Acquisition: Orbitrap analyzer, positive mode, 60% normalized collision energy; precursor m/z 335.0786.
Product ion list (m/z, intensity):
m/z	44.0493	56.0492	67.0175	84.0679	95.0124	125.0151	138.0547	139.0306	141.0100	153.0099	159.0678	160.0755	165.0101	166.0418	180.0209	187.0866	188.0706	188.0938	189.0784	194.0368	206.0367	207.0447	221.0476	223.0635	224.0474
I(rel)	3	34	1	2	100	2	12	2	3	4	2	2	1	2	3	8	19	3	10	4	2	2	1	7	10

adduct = [M+H]+
formula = C16H15ClN2O4
smiles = O=C(NCCN1Cc2cc(Cl)ccc2OCC1=O)c1ccoc1
